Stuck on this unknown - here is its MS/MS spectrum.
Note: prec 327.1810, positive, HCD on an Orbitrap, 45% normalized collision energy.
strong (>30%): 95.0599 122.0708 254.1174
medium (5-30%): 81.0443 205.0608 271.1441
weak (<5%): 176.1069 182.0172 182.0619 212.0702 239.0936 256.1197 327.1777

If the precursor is [M+H]+, then M = 327.1810 - 1.0073 = 326.1737 Da.
Accurate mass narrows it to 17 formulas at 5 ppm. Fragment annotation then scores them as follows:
C18H22N4O2 -1.7 ppm, 96%
C11H22N10S -3.8 ppm, 96%
C13H25F3N4S -4.5 ppm, 65%
Both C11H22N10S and C18H22N4O2 rationalize the MS/MS pattern to the same extent, and the correct formula is C18H22N4O2 (-1.7 ppm, RDBE 10).
Reading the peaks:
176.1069 C11H14NO+, loss of C7H9N3O
122.0708 C6H8N3+, loss of C12H15NO2
95.0599 C5H7N2+, loss of C13H16N2O2
Annotated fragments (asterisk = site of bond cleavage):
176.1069 *N1CCCCc2c(OC)cccc21
122.0708 *c1cc(C)nc(NC)n1
95.0599 *c1cc(C)nc(*)n1
The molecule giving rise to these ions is CNc1nc(C)cc(C(=O)N2CCCCc3c(OC)cccc32)n1 (C18H22N4O2).
